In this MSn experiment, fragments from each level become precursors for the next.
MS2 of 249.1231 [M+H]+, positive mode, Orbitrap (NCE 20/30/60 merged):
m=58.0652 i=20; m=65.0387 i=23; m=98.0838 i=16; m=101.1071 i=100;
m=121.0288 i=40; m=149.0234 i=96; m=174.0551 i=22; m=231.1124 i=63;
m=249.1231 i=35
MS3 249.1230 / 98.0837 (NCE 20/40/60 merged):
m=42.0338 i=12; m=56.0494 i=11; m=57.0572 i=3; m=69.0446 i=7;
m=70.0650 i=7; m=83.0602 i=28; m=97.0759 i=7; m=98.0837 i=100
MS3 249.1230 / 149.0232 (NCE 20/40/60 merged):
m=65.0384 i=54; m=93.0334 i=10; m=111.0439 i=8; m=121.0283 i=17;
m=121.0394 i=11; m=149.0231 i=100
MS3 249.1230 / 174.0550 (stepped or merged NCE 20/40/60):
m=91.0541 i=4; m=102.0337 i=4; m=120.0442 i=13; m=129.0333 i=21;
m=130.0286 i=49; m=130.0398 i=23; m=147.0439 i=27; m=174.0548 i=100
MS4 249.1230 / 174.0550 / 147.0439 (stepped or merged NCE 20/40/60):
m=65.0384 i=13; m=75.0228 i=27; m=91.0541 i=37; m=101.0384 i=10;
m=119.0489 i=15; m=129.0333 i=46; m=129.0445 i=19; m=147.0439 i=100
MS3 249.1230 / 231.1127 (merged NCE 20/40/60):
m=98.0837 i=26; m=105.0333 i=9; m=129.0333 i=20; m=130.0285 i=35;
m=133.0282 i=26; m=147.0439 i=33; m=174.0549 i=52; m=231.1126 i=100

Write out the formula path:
C13H17N2O3+, minus C8H7O3 gives C5H10N2+
C13H17N2O3+, minus C5H12N2 gives C8H5O3+
C13H17N2O3+, minus C3H9NO gives C10H8NO2+, minus CHN gives C9H7O2+
C13H17N2O3+, minus H2O gives C13H15N2O2+
Q: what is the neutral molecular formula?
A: C13H16N2O3
Q: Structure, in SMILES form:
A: CN1CCN(C(=O)c2ccccc2C(=O)O)CC1
